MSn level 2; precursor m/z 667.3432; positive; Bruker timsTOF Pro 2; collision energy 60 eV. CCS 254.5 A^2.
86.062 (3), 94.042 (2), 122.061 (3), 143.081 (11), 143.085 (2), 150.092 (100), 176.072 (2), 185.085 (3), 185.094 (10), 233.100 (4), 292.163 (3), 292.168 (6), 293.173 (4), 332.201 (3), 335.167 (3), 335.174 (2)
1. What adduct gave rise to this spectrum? [2M+H]+
2. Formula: C17H23N3O4
3. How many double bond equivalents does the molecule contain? 8
4. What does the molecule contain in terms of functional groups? amide; lactam; benzene ring
5. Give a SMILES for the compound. CCOc1ccc(N2CC(C(=O)NCCNC(C)=O)CC2=O)cc1
